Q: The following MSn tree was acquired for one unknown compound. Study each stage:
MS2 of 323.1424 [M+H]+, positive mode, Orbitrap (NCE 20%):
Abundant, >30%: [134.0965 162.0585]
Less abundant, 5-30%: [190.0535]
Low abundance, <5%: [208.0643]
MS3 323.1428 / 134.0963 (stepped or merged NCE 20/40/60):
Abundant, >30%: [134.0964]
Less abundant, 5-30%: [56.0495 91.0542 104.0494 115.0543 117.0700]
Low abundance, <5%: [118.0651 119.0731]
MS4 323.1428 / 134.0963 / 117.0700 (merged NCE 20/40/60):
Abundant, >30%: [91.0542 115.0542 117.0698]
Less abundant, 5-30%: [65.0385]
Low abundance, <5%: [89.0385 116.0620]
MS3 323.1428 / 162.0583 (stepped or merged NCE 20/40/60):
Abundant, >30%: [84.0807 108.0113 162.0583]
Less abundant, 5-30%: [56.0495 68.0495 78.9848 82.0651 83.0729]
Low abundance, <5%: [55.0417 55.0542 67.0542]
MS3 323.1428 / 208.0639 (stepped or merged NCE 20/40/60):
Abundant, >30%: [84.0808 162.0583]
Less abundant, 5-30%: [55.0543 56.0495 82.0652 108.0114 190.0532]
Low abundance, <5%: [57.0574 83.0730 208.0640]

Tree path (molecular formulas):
C16H23N2O3S+, minus C7H11NO3S gives C9H12N+, minus H3N gives C9H9+
C16H23N2O3S+, minus C10H11NO gives C6H12NO2S+
Q: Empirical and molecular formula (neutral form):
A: C16H22N2O3S
Q: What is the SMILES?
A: CS(=O)(=O)N1CCC(C(=O)NC2(c3ccccc3)CC2)CC1
